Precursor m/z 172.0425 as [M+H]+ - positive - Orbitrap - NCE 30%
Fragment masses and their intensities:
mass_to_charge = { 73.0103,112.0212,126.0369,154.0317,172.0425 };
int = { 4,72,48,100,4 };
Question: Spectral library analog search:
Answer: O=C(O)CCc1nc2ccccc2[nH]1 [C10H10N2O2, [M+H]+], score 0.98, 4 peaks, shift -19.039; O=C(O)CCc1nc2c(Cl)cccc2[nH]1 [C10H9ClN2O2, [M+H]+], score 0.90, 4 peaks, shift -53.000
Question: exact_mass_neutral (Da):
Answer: 171.0354
Question: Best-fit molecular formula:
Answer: C7H9NO2S
Question: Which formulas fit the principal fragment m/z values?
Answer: 154.0317 C7H8NOS+, 126.0369 C6H8NS+, 112.0212 C5H6NS+
Question: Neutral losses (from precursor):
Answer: H2O (water) to 154.0317, CH2O2 (formic acid (or H2O + CO)) to 126.0369, C2H4O2 (acetic acid) to 112.0212
Question: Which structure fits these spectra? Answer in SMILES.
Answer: Cc1csc(CCC(=O)O)n1
